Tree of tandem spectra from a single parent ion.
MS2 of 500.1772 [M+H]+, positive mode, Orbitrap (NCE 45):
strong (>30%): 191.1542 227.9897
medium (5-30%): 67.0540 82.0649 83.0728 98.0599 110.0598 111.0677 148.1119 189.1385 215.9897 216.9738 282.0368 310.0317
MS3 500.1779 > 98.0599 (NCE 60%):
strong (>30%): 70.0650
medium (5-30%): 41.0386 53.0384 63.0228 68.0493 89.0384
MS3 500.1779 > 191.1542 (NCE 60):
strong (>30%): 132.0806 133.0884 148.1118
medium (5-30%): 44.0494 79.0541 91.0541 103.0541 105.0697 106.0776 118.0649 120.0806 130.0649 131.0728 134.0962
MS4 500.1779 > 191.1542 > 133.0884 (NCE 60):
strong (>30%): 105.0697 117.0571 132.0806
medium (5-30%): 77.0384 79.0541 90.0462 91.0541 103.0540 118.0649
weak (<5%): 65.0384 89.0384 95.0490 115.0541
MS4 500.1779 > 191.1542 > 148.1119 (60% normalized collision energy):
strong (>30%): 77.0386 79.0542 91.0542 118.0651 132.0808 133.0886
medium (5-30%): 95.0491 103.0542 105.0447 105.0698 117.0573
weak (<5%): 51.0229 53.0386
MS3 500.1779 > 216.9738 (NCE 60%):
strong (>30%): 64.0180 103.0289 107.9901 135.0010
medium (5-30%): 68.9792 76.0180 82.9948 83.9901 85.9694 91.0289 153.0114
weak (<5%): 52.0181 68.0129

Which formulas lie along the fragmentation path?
C24H30N5O3S2+ -(C19H22N4O2S2)-> C5H8NO+
C24H30N5O3S2+ -(C12H11N3O3S2)-> C12H19N2+ -(C3H8N)-> C9H11N+
C24H30N5O3S2+ -(C12H11N3O3S2)-> C12H19N2+ -(C2H5N)-> C10H14N+
1. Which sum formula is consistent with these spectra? C24H29N5O3S2
2. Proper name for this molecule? 4-({4-[4-(2,3-DIMETHYLPHENYL)PIPERAZINE-1-CARBONYL]PIPERIDIN-1-YL}SULFONYL)-2,1,3-BENZOTHIADIAZOLE
3. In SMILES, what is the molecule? Cc1cccc(N2CCN(C(=O)C3CCN(S(=O)(=O)c4cccc5nsnc45)CC3)CC2)c1C
